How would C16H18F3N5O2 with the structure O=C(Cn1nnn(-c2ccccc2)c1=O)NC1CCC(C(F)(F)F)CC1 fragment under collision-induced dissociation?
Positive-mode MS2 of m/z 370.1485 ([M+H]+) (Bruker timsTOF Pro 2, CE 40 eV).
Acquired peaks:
strong (>30%): 101.035 111.061 119.036 119.061 131.067 [C7H9F2+] 147.056
medium (5-30%): 91.056 120.045 151.075 251.102
weak (<5%): 202.073 [C9H8N5O+]
Ion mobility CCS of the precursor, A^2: 187.8
